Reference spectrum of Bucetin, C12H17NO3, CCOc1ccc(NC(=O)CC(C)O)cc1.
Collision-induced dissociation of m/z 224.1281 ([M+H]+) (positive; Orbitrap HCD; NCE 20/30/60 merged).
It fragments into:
>30%: 136.0756, 108.0442 | 5-30%: 224.1284, 206.1179, 164.0706, 138.0913, 81.0333 | <5%: 110.0599, 43.0178
